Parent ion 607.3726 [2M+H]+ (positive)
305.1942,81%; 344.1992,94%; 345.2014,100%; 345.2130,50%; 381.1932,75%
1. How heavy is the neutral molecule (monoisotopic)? 303.1834
2. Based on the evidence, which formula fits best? C18H25NO3
3. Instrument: Bruker timsTOF Pro 2
4. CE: 40 eV
5. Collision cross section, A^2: 248.6
